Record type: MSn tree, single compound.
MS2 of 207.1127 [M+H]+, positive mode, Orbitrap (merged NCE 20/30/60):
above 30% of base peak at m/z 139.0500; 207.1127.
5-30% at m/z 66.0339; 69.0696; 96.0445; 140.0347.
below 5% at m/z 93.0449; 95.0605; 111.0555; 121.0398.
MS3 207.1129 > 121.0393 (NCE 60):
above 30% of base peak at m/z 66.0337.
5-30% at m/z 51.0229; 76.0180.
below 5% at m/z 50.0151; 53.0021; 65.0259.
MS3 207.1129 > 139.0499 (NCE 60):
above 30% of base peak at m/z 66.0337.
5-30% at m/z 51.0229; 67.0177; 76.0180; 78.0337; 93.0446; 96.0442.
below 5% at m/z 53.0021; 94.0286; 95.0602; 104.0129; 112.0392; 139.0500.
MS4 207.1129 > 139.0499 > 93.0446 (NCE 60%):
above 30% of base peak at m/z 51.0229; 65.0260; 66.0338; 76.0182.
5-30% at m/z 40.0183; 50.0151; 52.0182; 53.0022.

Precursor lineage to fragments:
C11H15N2O2+ -(C5H10O)-> C6H5N2O+
C11H15N2O2+ -(C5H8)-> C6H7N2O2+ -(CH2O2)-> C5H5N2+
Q: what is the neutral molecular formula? C11H14N2O2
Predicted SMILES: O=C(O)c1ccnc(NC2CCCC2)c1
Which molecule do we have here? 2-(CYCLOPENTYLAMINO)ISONICOTINIC ACID
